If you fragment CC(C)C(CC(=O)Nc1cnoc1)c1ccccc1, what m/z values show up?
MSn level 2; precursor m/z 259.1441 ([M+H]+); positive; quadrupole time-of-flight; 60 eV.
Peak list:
m/z = 65.039; 77.039; 79.054; 91.054; 105.071
Abundance = 6; 2; 2; 100; 5
